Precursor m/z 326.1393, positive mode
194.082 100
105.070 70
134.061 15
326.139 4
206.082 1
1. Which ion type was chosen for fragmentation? [M+H]+
2. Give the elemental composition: C19H19NO4
3. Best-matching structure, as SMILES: COC(=O)C1CN(C(=O)Cc2ccc(C)cc2)c2ccccc2O1
4. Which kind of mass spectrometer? Bruker timsTOF Pro 2
5. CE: 20 eV
6. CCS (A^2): 172.3
